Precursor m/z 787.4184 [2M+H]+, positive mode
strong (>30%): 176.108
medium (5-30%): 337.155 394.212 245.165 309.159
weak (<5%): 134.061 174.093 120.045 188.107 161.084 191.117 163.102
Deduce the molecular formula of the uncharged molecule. C23H27N3O3. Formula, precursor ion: C46H55N6O6+. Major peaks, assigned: 394.212 C23H28N3O3+, 337.155 C20H21N2O3+, 309.159 C19H21N2O2+, 176.108 C11H14NO+. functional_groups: amide, aniline nitrogen, benzene ring. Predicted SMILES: CC1(C)CN(CC(=O)NCc2cccc(C(=O)NC3CC3)c2)c2ccccc2O1. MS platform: Bruker timsTOF Pro 2. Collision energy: 60 eV. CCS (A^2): 274.1.
